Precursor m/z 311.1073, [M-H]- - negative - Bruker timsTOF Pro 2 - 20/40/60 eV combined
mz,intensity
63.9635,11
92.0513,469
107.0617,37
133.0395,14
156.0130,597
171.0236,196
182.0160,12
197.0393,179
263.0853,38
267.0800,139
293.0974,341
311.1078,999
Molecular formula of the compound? C14H20N2O4S. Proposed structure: Cc1ccc(S(=O)(=O)NC2CC(O)C23CCOCC3)cn1.
